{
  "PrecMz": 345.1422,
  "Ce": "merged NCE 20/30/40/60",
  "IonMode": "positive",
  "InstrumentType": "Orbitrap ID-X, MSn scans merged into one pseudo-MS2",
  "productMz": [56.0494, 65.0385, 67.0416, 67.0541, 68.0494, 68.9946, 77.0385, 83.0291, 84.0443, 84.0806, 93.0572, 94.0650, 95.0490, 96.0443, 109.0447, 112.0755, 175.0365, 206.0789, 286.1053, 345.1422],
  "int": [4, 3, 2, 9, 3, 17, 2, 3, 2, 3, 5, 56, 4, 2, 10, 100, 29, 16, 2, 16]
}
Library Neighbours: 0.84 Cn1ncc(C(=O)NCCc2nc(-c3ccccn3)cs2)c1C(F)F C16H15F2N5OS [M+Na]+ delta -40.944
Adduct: [M+H]+
Neutral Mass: 344.1348
Formula: C16H19F3N2O3
Fragments: 206.0789 C9H11F3NO+, 175.0365 C8H6F3O+, 112.0755 C6H10NO+, 94.0650 C6H8N+, 68.9946 CF3+
Smiles: CN(Cc1ccc(OC(F)(F)F)cc1)C(=O)C1CC2OCCC2N1
